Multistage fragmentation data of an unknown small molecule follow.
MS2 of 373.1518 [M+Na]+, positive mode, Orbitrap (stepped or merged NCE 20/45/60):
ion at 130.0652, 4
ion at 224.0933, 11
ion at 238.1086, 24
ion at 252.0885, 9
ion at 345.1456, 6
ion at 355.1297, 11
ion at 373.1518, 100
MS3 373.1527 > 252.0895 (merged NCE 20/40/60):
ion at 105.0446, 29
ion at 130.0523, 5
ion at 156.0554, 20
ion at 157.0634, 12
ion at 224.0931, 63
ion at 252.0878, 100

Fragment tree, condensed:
C21H22N2NaO3+ -(C6H10NaO)-> C15H12N2O2+
{"formula": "C21H22N2O3", "smiles": "O=C(COc1ccccc1)Nc1ccc2c(c1)N(C(=O)C1CC1)CCC2"}
